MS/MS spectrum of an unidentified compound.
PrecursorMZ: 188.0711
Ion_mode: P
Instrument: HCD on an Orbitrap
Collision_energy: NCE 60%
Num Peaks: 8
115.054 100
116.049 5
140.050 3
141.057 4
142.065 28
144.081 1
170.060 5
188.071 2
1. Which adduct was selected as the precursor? [M+H]+
2. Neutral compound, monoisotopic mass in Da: 187.0633
3. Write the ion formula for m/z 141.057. C10H7N+
4. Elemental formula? C11H9NO2
5. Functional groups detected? carboxylic acid; benzene ring; pyridine
6. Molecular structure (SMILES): Cc1ccc2cccc(C(=O)O)c2n1
